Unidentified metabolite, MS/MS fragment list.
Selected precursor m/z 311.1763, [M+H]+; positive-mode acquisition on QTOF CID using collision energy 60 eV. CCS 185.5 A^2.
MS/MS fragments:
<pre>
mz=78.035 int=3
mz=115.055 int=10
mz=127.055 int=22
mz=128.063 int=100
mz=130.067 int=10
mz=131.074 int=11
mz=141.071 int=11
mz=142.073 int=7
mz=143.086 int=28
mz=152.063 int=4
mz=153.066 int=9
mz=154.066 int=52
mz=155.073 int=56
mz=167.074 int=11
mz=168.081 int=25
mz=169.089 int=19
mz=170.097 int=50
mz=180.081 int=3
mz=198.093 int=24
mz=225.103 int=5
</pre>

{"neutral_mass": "310.1681", "precursor_ion": "C19H23N2O2+", "fragments": "170.097 C12H12N+; 155.073 C11H9N+; 154.066 C11H8N+", "formula": "C19H22N2O2", "rdbe": "10", "groups": "amide; alcohol; benzene ring; pyridine; piperidine", "smiles": "Cc1ccc(-c2cncc(C(=O)N3CCC(C)(O)CC3)c2)cc1", "name": "4-methyl-1-[5-(4-methylphenyl)pyridine-3-carbonyl]piperidin-4-ol"}
